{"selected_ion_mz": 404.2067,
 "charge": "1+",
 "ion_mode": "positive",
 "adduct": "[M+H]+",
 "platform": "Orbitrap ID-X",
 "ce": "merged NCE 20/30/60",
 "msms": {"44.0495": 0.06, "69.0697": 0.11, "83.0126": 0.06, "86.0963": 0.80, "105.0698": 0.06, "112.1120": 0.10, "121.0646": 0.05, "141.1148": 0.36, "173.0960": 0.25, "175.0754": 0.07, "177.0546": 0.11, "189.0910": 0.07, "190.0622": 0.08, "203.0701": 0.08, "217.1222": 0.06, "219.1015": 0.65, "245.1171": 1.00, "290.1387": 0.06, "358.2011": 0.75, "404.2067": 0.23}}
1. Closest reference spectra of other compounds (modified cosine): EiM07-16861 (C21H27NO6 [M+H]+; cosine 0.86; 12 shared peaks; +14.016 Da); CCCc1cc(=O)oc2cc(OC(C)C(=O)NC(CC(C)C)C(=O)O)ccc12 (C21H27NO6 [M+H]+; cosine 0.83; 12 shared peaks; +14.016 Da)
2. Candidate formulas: C22H29NO6 (-0.2 ppm), C23H25N5O2 (-3.5 ppm), C14H27FN9O2P (-3.8 ppm); 39 CHNOPSFCl formulas within 5 ppm
3. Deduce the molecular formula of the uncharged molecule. C22H29NO6
4. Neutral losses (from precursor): CH2O2 (formic acid (or H2O + CO)) to 358.2011
5. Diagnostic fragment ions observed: 86.0963 = leucine/isoleucine immonium
6. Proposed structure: O(c1ccc2c(CCC)cc(=O)oc2c1C)C(C)C(=O)NC(C(=O)O)C(C)CC
7. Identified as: EiM07-16925
